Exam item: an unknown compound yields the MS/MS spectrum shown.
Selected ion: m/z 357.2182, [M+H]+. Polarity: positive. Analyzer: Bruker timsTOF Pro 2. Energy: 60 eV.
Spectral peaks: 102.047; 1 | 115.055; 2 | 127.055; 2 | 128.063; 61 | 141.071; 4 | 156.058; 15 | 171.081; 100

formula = C21H28N2O3
smiles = COc1ccc2cc(CN3CCCC(O)(CC(=O)N(C)C)C3)ccc2c1
